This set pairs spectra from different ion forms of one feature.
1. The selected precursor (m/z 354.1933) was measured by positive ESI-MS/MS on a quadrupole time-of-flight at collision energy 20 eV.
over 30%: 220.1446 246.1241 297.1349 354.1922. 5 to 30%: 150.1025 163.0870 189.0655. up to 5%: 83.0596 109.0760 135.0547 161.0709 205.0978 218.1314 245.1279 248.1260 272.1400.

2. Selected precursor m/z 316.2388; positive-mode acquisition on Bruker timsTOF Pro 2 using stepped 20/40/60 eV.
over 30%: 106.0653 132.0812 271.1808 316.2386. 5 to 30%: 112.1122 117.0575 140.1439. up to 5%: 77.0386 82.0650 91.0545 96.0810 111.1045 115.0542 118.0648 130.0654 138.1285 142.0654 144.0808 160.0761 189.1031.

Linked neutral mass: 315.2301 from 354.1933 as [M+K]+; 315.2315 from 316.2388 as [M+H]+
{"formula": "C19H29N3O", "fragments": "from the [M+K]+ precursor, 297.1349 C16H22KN2O+, 246.1241 C13H21KNO+, 218.1314 C12H21KN+, 189.0655 C10H14KO+, 163.0870 C9H11N2O+", "smiles": "C(CC1CCN(C2CCc3ccccc3NC2=O)CC1)N(C)C", "name": "3-{4-[2-(dimethylamino)ethyl]piperidin-1-yl}-2,3,4,5-tetrahydro-1H-1-benzazepin-2-one"}
